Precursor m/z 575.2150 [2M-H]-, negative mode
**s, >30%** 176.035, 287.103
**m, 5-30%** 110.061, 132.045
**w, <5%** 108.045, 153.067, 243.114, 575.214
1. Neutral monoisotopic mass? 288.1110
2. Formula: C15H16N2O4
3. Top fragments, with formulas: 287.103 C15H15N2O4-, 243.114 C14H15N2O2-, 176.035 C9H6NO3-, 132.045 C8H6NO-, 110.061 C6H8NO-
4. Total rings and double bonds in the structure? 9
5. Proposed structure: N#CC1(C(=O)NCc2cccc(C(=O)O)c2)CCOCC1
6. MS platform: Bruker timsTOF Pro 2
7. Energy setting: stepped 20/40/60 eV
8. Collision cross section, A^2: 234.7
